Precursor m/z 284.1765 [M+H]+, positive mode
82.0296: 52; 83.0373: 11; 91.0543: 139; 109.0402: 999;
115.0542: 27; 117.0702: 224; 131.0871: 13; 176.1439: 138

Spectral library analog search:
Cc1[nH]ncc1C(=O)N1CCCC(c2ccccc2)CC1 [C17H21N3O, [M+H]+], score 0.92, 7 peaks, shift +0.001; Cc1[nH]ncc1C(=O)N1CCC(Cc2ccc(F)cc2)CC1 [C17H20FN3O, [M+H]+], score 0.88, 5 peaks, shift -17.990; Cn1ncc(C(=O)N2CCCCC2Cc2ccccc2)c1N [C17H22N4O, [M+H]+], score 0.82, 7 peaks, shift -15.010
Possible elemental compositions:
C17H21N3O (+2.7 ppm), C15H26NO2P (-3.2 ppm), C7H22FN9S (-3.8 ppm); 14 CHNOPSFCl formulas within 10 ppm
Formula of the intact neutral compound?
C17H21N3O
Ion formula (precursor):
C17H22N3O+
For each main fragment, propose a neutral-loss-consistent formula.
176.1439 C12H18N+, 117.0702 C9H9+, 109.0402 C5H5N2O+, 91.0543 C7H7+, 82.0296 C4H4NO+
Marker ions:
91.0543 = benzyl/tropylium
Structure, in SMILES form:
Cc1[nH]ncc1C(=O)N1CCC(c2ccccc2)C(C)C1
Instrument:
Bruker timsTOF Pro 2
Which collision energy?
40 eV
CCS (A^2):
168.3
